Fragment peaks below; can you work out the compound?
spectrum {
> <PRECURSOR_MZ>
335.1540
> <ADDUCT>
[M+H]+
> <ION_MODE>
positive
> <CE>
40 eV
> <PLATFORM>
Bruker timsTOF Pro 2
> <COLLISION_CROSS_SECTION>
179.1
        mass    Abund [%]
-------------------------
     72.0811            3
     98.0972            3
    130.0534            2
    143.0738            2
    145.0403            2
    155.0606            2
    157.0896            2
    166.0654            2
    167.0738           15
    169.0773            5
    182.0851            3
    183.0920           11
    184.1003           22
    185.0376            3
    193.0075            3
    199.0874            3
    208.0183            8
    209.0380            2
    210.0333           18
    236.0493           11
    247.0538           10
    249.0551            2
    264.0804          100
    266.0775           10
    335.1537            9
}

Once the [M+H]+ adduct is accounted for, M = 335.1540 - 1.0073 = 334.1467 Da.
53 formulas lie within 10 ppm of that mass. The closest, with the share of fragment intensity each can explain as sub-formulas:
C14H16F2N8 +0.4 ppm, 90%
C24H18N2 -0.8 ppm, 89%
C16H22N4O2S +1.1 ppm, 96%
C9H19FN10OS +5.7 ppm, 93%
Parsimony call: C16H22N4O2S (+1.1 ppm, RDBE 8) beats C9H19FN10OS, which covers the fragments equally but needs more heteroatom kinds.
Annotated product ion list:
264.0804 C12H14N3O2S+, loss of pyrrolidine (C4H9N)
236.0493 C10H10N3O2S+, loss of C6H13N
210.0333 C8H8N3O2S+, loss of C8H15N
184.1003 C12H12N2+, loss of C4H11N2O2S
167.0738 C12H9N+, loss of C4H14N3O2S
Q: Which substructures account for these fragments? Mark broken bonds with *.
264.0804 *C1CCN(c2ccc(S(N)(=O)=O)cc2C#N)CC1
184.1003 *c1ccc(N2CCC(*)CC2)c(C#N)c1
Formula C16H22N4O2S - structure N#Cc1cc(S(N)(=O)=O)ccc1N1CCC(N2CCCC2)CC1.
